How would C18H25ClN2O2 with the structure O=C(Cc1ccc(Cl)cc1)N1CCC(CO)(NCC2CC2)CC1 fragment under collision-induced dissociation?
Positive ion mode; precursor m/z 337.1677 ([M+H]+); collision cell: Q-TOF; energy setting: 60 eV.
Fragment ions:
- above 30% of base peak: 125.016 [C7H6Cl+]
- 5-30%: 114.092 [C6H12NO+], 96.082 [C6H10N+], 89.040 [C7H5+]
- below 5%: 99.001, 97.066 [C6H9O+], 94.066 [C6H8N+], 85.066 [C5H9O+], 83.050 [C5H7O+], 81.058 [C5H7N+], 80.050 [C5H6N+], 79.056 [C6H7+]
Collision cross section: 173.7
